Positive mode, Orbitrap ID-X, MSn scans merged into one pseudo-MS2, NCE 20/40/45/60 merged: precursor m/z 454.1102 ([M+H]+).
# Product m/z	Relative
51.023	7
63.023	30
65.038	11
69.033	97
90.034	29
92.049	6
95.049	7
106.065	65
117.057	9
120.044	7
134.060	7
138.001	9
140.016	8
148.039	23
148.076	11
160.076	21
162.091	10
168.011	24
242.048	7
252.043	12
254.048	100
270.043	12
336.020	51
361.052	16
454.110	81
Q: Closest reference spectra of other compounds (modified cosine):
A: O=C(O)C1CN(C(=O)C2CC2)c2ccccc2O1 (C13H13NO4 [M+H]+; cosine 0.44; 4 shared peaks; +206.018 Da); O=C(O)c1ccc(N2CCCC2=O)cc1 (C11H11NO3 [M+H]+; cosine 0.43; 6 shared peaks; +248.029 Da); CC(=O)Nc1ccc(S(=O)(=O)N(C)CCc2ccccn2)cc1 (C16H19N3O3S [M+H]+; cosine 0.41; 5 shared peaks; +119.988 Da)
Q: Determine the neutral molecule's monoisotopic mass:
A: 453.1028
Q: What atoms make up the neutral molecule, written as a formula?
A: C19H23N3O6S2
Q: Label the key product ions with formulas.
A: 254.048 C11H12NO4S+, 106.065 C7H8N+, 69.033 C4H5O+
Q: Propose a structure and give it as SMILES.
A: c1cnccc1CCN(C)S(=O)(=O)c1cc(N2C(=O)C(C)CS2(=O)=O)ccc1OC
